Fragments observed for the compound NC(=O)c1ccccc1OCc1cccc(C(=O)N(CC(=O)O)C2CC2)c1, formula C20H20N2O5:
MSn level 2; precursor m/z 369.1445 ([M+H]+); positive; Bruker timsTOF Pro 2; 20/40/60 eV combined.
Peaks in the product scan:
strong (>30%): 91.055 [C7H7+] 119.050 [C8H7O+] 131.086 186.092 [C12H12NO+] 232.098 [C13H14NO3+] 254.082 [C15H12NO3+]
medium (5-30%): 115.055 116.062 129.070 134.061 [C8H8NO+] 135.045 [C8H7O2+] 255.066
CCS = 179.2
